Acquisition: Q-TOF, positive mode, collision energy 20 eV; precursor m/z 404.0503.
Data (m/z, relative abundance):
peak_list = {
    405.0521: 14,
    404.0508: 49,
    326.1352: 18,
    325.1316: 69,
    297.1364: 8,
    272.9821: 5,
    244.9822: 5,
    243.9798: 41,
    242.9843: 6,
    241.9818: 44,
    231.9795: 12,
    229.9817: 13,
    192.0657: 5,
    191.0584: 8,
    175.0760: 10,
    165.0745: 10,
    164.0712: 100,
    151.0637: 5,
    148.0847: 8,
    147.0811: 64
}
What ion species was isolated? [M+H]+
Monoisotopic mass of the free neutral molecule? 403.0419
Precursor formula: C19H19BrNO4+
Main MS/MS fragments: 325.1316 C19H19NO4+, 297.1364 C18H19NO3+, 241.9818 C9H9BrNO2+, 229.9817 C8H9BrNO2+, 191.0584 C10H9NO3+, 175.0760 C11H11O2+, 164.0712 C9H10NO2+, 147.0811 C10H11O+
What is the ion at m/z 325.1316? C19H19NO4+
What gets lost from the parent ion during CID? Br (a bromine radical) to 325.1316
Which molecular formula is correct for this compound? C19H18BrNO4
Ring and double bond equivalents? 11
Functional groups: amide, benzene ring, aryl bromide
Identified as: N-(7-bromo-2,3-dihydro-1,4-benzodioxin-6-yl)-2-(2,3-dihydro-1H-inden-5-yloxy)acetamide
Elucidated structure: c1c(Br)c(NC(=O)COc2ccc3c(c2)CCC3)cc2c1OCCO2
